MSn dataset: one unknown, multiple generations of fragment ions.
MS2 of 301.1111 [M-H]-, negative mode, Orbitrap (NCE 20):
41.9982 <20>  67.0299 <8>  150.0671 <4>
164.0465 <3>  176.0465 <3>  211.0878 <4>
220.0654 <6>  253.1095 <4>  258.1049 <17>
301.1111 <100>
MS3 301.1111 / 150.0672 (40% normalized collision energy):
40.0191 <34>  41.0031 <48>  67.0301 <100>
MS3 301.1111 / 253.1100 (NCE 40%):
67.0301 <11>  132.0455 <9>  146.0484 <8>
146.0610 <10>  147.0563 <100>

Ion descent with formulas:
C15H14FN4O2-, minus C8H6FNO gives C7H8N3O-
C15H14FN4O2-, minus CHFO gives C14H13N4O-
Q: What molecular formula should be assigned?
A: C15H15FN4O2
Q: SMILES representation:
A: Cc1ccc(F)c(N2C(=O)NC(C)(Cn3cccn3)C2=O)c1
